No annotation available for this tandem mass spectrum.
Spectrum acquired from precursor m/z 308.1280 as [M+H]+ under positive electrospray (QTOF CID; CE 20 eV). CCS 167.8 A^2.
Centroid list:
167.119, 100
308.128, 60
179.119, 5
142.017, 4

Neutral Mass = 307.1200
Fragments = 179.119 C10H15N2O+; 167.119 C9H15N2O+; 142.017 C5H5ClN3+
Formula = C14H18ClN5O
Smiles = Cn1ccnc1C1OCCCC1CNc1ncc(Cl)cn1
